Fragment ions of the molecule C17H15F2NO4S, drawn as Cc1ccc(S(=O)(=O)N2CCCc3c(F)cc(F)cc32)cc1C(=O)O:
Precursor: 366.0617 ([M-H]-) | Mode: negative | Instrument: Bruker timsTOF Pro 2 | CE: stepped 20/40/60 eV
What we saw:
168.063 (100), 232.025 (36), 322.072 (22), 366.061 (20), 166.047 (13), 154.009 (10), 164.032 (5), 155.017 (4)
